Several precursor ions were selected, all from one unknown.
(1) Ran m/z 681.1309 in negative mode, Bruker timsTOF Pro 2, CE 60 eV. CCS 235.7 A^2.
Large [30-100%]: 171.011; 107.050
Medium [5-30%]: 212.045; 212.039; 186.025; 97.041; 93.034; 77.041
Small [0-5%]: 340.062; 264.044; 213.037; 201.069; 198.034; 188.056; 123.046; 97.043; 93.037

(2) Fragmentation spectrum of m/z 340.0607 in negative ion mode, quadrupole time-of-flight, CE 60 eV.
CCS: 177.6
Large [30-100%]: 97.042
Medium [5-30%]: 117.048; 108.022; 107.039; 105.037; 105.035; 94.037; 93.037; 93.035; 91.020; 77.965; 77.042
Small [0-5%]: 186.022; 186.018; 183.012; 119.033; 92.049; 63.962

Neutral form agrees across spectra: 341.0691 from 681.1309 as [2M-H]-; 341.0680 from 340.0607 as [M-H]-.
What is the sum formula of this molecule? C13H15N3O6S. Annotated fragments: from the [2M-H]- precursor, 212.039 C9H10NO3S-, 171.011 C7H7O3S-, 107.050 C7H7O-, 93.034 C6H5O-, 77.041 C6H5-. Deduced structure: COc1cc(C(=O)O)ccc1S(=O)(=O)NCCc1nc(C)no1. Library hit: 3-methoxy-4-{[2-(3-methyl-1,2,4-oxadiazol-5-yl)ethyl]sulfamoyl}benzoic acid.
